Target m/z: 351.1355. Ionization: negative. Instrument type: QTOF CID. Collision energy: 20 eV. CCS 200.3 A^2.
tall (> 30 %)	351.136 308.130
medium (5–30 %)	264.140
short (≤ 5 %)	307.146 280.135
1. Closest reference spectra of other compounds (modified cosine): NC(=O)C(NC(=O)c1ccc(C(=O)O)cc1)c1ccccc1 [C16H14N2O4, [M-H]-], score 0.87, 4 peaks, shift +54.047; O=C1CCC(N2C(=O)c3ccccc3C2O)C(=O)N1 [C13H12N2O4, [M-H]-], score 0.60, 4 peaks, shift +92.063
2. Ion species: [M-H]-
3. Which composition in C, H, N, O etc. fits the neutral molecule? C20H20N2O4
4. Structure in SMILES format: NC(=O)C1(c2ccccc2)CCN(C(=O)c2ccc(C(=O)O)cc2)CC1
